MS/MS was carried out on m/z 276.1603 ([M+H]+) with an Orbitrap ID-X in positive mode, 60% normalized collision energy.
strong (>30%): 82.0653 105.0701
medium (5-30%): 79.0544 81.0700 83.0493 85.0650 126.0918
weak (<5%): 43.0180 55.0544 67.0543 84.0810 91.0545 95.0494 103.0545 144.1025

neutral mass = 275.1521
precursor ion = C16H22NO3+
fragments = 105.0701 C8H9+; 83.0493 C5H7O+; 82.0653 C5H8N+; 81.0700 C6H9+; 79.0544 C6H7+
formula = C16H21NO3
rdbe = 7
groups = carboxylic acid, amide, benzene ring, piperidine
smiles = Cc1ccccc1CC(=O)N1CCC(CC(=O)O)CC1
